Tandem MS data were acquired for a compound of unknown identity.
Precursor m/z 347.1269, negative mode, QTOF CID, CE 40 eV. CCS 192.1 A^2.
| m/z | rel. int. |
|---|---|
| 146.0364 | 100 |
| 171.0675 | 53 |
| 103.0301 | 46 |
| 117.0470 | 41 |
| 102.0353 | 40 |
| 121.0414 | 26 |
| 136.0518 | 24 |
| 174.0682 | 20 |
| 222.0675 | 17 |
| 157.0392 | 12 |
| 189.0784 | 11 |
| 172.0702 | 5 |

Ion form [M-H]-; neutral M computed as 347.1269 + 1.0073 = 348.1342.
84 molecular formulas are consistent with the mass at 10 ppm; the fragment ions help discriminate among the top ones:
C15H17FN6O3 -1.3 ppm, 100%
C18H16N6O2 +2.0 ppm, 100%
C14H24N2O6S -3.8 ppm, 100%
C10H20N8O4S +3.9 ppm, 100%
C13H17ClN10 +4.5 ppm, 99%
Tied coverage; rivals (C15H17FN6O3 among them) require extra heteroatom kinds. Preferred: C18H16N6O2, +2.0 ppm, RDBE 14.
Which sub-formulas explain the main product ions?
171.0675 C9H7N4-, loss of C9H8N2O2
146.0364 C7H4N3O-, loss of C11H11N3O
136.0518 C6H6N3O-, loss of C12H9N3O
117.0470 C7H5N2-, loss of C11H10N4O2
102.0353 C7H4N-, loss of C11H11N5O2
Give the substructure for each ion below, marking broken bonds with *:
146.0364 *c1noc(-c2ccccn2)n1
117.0470 *Nc1ccc(C#N)cc1
102.0353 *c1ccc(C#N)cc1
It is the C18H16N6O2 compound drawn as N#Cc1ccc(NCC(=O)NCCc2noc(-c3ccccn3)n2)cc1.
